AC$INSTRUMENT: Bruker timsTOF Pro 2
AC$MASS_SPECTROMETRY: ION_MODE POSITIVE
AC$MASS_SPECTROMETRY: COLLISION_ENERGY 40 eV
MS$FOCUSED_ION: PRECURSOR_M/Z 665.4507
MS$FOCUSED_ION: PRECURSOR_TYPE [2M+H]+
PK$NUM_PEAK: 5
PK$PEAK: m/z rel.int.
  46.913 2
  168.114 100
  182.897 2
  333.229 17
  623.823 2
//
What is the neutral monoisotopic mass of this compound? 332.2212
Predicted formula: C18H28N4O2
Structure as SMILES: o1ccc(CN2CCN(C(=O)NC3CCCC(C4CC4)C3)CC2)n1
Name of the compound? N-(3-cyclopropylcyclohexyl)-4-[(1,2-oxazol-3-yl)methyl]piperazine-1-carboxamide
